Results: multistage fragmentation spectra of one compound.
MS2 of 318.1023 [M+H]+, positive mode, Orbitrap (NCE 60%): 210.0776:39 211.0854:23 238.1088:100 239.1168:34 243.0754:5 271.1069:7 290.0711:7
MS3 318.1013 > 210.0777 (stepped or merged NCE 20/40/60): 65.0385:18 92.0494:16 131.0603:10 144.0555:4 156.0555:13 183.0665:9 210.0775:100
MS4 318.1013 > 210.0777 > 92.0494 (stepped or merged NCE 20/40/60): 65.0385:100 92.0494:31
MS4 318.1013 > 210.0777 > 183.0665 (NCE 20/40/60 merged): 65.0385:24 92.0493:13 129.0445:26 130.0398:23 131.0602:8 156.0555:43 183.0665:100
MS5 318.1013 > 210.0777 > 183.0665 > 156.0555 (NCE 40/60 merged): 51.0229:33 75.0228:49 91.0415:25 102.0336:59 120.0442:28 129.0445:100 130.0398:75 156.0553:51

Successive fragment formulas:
C14H16N5O2S+ -(C3H8O2S)-> C11H8N5+ -(C5H2N4)-> C6H6N+
C14H16N5O2S+ -(C3H8O2S)-> C11H8N5+ -(CHN)-> C10H7N4+ -(CHN)-> C9H6N3+
- Determine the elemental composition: C14H15N5O2S
- Enter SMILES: CCn1cnc2c(Nc3ccc(S(C)(=O)=O)cc3)ncnc21
